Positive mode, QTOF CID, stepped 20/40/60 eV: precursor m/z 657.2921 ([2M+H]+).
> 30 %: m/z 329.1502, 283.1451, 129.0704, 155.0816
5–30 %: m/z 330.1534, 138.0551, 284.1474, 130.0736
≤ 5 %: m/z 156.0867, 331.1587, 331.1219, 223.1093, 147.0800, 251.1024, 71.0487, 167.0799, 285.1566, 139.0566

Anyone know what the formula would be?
C18H20N2O4
Determine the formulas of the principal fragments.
329.1502 C18H21N2O4+; 283.1451 C17H19N2O2+; 155.0816 C7H11N2O2+; 138.0551 C7H8NO2+; 129.0704 C10H9+
Which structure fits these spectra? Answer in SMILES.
CC(C)c1cc(C(=O)N2C(C(=O)O)CCC2c2ccccc2)no1
Compound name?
(5S)-5-phenyl-1-[5-(propan-2-yl)-1,2-oxazole-3-carbonyl]pyrrolidine-2-carboxylic acid
